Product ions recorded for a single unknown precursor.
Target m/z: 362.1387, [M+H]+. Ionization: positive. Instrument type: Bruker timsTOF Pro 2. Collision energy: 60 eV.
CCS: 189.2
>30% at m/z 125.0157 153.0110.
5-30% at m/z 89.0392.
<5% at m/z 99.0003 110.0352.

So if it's [M+H]+, the molecule itself is 362.1387 - 1.0073 = 361.1314 Da.
Of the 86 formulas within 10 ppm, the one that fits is C17H20ClN5O2 (+2.4 ppm, RDBE 10).
Going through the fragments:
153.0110 C8H6ClO+, loss of C9H15N5O
125.0157 C7H6Cl+, loss of C10H15N5O2; chlorobenzyl
89.0392 C7H5+, loss of C10H16ClN5O2
Product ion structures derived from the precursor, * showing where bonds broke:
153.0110 *C(=O)c1ccc(C)cc1Cl
125.0157 *c1ccc(C)cc1Cl
89.0392 *c1ccc(C)cc1*
Confirmed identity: 5-amino-1-[1-(2-chloro-4-methylbenzoyl)piperidin-4-yl]-1H-imidazole-4-carboxamide, C17H20ClN5O2, Cc1ccc(C(=O)N2CCC(n3cnc(C(N)=O)c3N)CC2)c(Cl)c1
